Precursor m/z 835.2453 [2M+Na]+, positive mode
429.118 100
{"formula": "C21H18N4O5", "instrument": "Bruker timsTOF Pro 2", "collision_energy": "20 eV", "ccs": "276.3"}
